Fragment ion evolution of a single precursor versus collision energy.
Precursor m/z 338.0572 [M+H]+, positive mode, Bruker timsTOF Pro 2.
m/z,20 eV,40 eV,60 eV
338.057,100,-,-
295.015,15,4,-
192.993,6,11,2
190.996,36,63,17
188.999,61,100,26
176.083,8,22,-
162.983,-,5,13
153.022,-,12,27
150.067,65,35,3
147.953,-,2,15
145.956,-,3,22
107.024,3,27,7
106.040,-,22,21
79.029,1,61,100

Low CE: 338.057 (C14H14Cl2N5O+) most intense. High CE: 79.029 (C4H3N2+) most intense.
formula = C14H13Cl2N5O
smiles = O=C(c1cnccn1)N1CCN(c2ncc(Cl)cc2Cl)CC1
